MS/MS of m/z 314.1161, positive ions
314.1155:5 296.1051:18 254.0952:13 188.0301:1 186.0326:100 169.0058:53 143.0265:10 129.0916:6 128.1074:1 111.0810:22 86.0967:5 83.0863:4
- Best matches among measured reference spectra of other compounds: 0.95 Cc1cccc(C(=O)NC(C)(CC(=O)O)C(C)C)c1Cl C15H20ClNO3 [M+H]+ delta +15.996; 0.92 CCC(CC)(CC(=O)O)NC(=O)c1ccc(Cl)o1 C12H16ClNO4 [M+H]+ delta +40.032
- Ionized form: [M+H]+
- Candidate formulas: C16H15F4NO (-0.5 ppm), C15H20ClNO4 (+2.4 ppm), C13H16F5NO2 (-4.1 ppm); 44 CHNOPSFCl formulas within 10 ppm
- Chemical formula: C15H20ClNO4
- Best-matching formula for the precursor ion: C15H21ClNO4+
- Can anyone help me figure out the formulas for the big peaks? 186.0326 C8H9ClNO2+; 169.0058 C8H6ClO2+; 111.0810 C7H11O+
- Rings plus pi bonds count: 6
- Structure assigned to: 3-[(4-chloro-3-methoxyphenyl)formamido]-3,4-dimethylpentanoic acid
- Deduced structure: Clc1ccc(C(=O)NC(C)(CC(=O)O)C(C)C)cc1OC
- Which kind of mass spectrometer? Bruker timsTOF Pro 2
- CE: 20 eV
- Collision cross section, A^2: 173.6
